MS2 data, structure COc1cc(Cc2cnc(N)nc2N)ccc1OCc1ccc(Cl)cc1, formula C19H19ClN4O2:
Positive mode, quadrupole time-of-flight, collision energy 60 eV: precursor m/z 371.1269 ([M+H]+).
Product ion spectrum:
81.045 [20.1]
110.059 [10.3]
123.067 [100.0]
187.098 [6.9]
203.093 [5.0]
217.109 [7.4]
243.088 [7.0]
245.104 [76.0]
